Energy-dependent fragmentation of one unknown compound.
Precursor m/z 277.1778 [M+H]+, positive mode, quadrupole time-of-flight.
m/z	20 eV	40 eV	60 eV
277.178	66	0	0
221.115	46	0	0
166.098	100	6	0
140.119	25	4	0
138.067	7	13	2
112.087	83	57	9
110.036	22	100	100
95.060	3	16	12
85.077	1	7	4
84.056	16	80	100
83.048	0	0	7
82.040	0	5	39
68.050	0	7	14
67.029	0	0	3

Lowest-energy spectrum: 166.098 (C8H12N3O+) on top. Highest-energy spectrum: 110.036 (C4H4N3O+) on top.
fragments: 221.115 C9H13N6O+, 166.098 C8H12N3O+, 140.119 C7H14N3+, 138.067 C6H8N3O+, 112.087 C5H10N3+, 110.036 C4H4N3O+, 95.060 C5H7N2+, 84.056 C3H6N3+
formula: C13H20N6O
smiles: CCn1cc(NC(=O)Nc2ccnn2CC(C)C)cn1
